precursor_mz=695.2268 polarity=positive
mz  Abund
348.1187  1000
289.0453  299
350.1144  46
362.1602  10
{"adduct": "[2M+H]+", "formula": "C17H18FN3O2S", "rdbe": "10", "instrument": "Bruker timsTOF Pro 2", "collision_energy": "20 eV", "ccs": "249.4"}
